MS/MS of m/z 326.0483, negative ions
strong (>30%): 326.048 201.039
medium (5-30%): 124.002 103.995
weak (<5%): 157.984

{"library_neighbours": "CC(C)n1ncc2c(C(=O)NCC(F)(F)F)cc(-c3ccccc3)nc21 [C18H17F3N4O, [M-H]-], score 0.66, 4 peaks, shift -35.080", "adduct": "[M-H]-", "candidate_formulas": "C12H14ClN5O2S (-0.3 ppm), C12H13F4NO3S (+1.1 ppm), C13H9N7O2S (+5.3 ppm), C8H13F4NO8 (-6.6 ppm); 78 CHNOPSFCl formulas within 10 ppm", "formula": "C12H13F4NO3S", "precursor_ion": "C12H12F4NO3S-", "smiles": "CC(C)S(=O)(=O)c1ccc(F)c(C(=O)NCC(F)(F)F)c1", "instrument": "Bruker timsTOF Pro 2", "collision_energy": "20 eV", "ccs": "167.1"}
